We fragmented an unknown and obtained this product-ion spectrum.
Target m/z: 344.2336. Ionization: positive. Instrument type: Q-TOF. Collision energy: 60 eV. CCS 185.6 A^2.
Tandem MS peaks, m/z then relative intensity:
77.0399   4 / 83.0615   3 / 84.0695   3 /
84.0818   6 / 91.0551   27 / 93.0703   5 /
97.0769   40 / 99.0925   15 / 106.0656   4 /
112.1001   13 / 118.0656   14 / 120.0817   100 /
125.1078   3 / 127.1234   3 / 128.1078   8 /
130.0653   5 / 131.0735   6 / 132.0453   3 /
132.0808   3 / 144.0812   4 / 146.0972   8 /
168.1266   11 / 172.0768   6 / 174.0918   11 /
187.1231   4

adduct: [M+H]+
neutral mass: 343.2260
precursor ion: C20H30N3O2+
formula: C20H29N3O2
smiles: Cc1ccc(N2CCC(N3CCN(CC4CCOC4)CC3)C2=O)cc1
